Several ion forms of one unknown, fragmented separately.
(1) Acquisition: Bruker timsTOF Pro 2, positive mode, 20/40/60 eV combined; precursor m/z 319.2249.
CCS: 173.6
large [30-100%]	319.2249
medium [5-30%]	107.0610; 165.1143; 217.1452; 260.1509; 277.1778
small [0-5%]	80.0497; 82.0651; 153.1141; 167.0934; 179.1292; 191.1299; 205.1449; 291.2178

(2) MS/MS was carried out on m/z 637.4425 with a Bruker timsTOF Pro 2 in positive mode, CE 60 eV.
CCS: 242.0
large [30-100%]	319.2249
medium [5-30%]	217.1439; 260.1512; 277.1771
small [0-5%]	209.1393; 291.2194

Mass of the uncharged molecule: 318.2176 from 319.2249 as [M+H]+; 318.2176 from 637.4425 as [2M+H]+.
Question: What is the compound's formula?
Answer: C16H26N6O
Question: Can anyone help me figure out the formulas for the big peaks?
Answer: from the [2M+H]+ precursor, 319.2249 C16H27N6O+; 277.1771 C13H21N6O+; 260.1512 C13H18N5O+; 217.1439 C12H17N4+
Question: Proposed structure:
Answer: CCc1nnc(N2CCC3C(C2)NC(=O)N3C(C)C)nc1CC
